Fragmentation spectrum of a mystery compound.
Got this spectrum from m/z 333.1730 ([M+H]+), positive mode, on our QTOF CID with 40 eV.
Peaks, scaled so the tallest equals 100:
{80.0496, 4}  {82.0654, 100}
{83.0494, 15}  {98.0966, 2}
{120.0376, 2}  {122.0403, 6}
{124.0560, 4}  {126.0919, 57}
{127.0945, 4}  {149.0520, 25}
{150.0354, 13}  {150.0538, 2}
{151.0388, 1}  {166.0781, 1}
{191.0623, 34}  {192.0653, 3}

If [M+H]+ is correct, the neutral compound is 333.1730 - 1.0073 = 332.1657 Da.
41 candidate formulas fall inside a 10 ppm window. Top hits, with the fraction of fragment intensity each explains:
C10H21FN10S +0.6 ppm, 98%
C18H25N2O2P +1.1 ppm, 88%
C17H21FN4O2 +2.6 ppm, 99%
C12H19F3N8 -8.3 ppm, 92%
best_formula=C17H21FN4O2 ppm_error=+2.6 rdbe=9
Fragments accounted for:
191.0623 C10H8FN2O+, loss of C7H14N2O
149.0520 C8H6FN2+, loss of C9H16N2O2
126.0919 C7H12NO+, loss of C10H10FN3O
83.0494 C5H7O+, loss of C12H15FN4O
82.0654 C5H8N+, loss of C12H14FN3O2
Annotated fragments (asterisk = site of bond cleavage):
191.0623 *C(c1noc(C)n1)c1ccccc1F
126.0919 *C(=O)CC1CCNCC1
82.0654 *C1CCNCC1
Spectrum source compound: Cc1nc(C(NC(=O)CC2CCNCC2)c2ccccc2F)no1, C17H21FN4O2.
